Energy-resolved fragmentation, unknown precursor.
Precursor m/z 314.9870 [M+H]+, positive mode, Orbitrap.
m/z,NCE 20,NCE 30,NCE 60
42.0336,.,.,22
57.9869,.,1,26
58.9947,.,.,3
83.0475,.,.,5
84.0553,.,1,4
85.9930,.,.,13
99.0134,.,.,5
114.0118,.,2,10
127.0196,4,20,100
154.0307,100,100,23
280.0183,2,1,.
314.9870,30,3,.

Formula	C11H8Cl2N4OS
Smiles	Cc1nnc2sc(COc3ccc(Cl)cc3Cl)nn12
